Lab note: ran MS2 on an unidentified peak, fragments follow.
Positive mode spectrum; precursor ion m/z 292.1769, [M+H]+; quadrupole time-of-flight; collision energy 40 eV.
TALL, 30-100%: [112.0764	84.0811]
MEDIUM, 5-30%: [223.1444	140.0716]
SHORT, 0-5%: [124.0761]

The [M+H]+ assignment implies a neutral mass of 292.1769 - 1.0073 = 291.1696 Da.
10 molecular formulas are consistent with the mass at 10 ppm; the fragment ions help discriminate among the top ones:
C14H21N5O2 +0.3 ppm, 100%
C14H29NOS2 +1.9 ppm, 87%
C11H22FN5O3 -3.6 ppm, 100%
Parsimony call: C14H21N5O2 (+0.3 ppm, RDBE 7) beats C11H22FN5O3, which covers the fragments equally but needs more heteroatom kinds.
Fragment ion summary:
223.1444 C12H19N2O2+, loss of C2H3N3
140.0716 C7H10NO2+, loss of C7H12N4
112.0764 C6H10NO+, loss of C8H12N4O
84.0811 C5H10N+, loss of C9H12N4O2; tetrahydropyridinium (piperidine type)
What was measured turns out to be N1(CC(=O)N2CCCC2Cn2ccnn2)CCCCC1=O, i.e. C14H21N5O2.
